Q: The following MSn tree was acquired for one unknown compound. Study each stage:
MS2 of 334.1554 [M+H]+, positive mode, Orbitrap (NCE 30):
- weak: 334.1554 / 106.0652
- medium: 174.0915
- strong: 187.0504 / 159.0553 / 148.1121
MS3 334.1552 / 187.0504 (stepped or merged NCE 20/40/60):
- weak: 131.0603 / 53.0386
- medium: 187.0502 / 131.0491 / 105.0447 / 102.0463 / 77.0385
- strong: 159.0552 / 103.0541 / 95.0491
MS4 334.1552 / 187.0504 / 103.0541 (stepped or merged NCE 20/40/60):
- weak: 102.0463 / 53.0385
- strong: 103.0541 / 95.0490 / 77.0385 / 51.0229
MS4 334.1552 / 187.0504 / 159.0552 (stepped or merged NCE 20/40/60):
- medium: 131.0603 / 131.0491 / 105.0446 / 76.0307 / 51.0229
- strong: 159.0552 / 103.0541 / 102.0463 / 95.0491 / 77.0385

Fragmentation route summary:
C20H20N3O2+, minus C10H13N gives C10H7N2O2+, minus C2N2O2 gives C8H7+
C20H20N3O2+, minus C10H13N gives C10H7N2O2+, minus CO gives C9H7N2O+
Anyone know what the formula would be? C20H19N3O2. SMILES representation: CC1Cc2ccccc2N(C(=O)Cc2n[nH]c(=O)c3ccccc23)C1.
